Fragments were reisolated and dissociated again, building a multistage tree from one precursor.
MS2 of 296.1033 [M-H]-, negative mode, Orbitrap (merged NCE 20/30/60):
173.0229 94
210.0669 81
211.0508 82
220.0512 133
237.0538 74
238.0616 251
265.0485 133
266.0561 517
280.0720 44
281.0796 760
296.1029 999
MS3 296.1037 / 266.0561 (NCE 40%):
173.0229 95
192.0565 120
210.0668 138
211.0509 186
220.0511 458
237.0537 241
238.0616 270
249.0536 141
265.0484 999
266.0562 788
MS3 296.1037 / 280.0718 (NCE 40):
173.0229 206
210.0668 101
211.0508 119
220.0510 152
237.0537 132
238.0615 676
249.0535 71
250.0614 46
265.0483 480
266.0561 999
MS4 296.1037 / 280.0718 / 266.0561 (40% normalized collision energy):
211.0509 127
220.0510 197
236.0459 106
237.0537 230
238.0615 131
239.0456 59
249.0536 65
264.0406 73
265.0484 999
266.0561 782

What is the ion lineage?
C16H14N3O3-, minus C2H6 gives C14H8N3O3-
C16H14N3O3-, minus CH4 gives C15H10N3O3-, minus CH2 gives C14H8N3O3-
Formula: C16H15N3O3
Class: Diazanaphthalenes / Benzodiazines
Smiles: COc1cc2ncnc(Nc3ccc(O)cc3)c2cc1OC
Name: JANEX-1
